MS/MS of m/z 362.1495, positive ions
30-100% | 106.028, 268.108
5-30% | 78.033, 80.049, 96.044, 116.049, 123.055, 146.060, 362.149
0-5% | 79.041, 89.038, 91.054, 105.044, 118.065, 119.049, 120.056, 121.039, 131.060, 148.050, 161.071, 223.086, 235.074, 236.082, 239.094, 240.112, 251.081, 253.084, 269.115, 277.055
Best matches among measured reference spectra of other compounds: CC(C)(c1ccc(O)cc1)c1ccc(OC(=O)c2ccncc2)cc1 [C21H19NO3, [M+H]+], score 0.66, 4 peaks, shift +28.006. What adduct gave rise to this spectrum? [M+H]+. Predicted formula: C21H19N3O3. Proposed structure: COc1ccc(C=NNC(=O)c2cccnc2)cc1COc1ccccc1. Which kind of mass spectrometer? Orbitrap ID-X. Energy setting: NCE 20/30/60 merged.
